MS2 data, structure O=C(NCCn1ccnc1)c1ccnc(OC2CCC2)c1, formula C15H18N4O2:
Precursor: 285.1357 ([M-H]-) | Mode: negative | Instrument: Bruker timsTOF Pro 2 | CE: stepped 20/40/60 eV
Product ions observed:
67.0311, 100 C3H3N2- / 285.1358, 79 C15H17N4O2- / 93.0224, 11 / 217.0979, 10 C12H13N2O2- / 148.0767, 9 C9H10NO-
